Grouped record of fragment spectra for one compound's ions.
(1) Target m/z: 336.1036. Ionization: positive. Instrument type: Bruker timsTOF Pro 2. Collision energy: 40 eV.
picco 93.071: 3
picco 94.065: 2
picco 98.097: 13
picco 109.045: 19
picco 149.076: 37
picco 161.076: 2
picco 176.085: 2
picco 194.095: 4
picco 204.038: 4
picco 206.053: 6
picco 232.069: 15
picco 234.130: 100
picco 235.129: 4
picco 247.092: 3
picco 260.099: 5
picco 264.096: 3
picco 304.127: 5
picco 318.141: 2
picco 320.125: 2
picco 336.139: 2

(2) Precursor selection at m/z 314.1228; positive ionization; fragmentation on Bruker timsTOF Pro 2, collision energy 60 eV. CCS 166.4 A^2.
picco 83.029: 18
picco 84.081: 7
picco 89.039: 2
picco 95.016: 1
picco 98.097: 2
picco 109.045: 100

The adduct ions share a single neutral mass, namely 313.1144 from 336.1036 as [M+Na]+, 313.1155 from 314.1228 as [M+H]+.
Formula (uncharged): C15H20FNO3S. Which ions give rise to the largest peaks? from the [M+H]+ precursor, 109.045 C7H6F+, 84.081 C5H10N+. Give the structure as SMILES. CC(CS(C)(=O)=O)N(C(=O)Cc1cccc(F)c1)C1CC1.
